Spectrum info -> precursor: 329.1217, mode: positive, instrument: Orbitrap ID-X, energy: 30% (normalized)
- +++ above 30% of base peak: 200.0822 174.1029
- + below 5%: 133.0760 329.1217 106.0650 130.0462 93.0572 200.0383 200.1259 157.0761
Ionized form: [M+H]+
If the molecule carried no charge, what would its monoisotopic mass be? 328.1136
Q: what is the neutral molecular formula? C17H14F2N4O
Which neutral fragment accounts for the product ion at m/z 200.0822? C6H5F2N
What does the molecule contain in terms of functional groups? urea, benzene ring, pyrazole, aryl fluoride
Proposed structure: Cc1cc(NC(=O)Nc2ccc(F)c(F)c2)n(-c2ccccc2)n1
